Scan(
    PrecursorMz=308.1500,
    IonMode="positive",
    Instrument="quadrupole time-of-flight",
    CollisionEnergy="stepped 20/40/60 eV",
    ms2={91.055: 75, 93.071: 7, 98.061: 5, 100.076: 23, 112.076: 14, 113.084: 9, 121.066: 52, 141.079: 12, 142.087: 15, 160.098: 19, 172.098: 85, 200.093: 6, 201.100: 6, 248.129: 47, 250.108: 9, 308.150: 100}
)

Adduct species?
[M+H]+
State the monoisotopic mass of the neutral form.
307.1420
Calculated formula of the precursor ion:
C16H22NO5+
Annotate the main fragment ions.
172.098 C8H14NO3+; 121.066 C8H9O+; 91.055 C7H7+
Which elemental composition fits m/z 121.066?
C8H9O+
Neutral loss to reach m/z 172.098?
C8H8O2
Any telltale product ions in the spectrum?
100.076 = methylene-morpholinium
Formula:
C16H21NO5
Q: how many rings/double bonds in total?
7
Contained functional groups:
ester, amide, methoxy, benzene ring, morpholine
Best-matching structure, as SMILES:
COC(=O)C1CN(C(=O)COc2ccccc2C)CC(C)O1
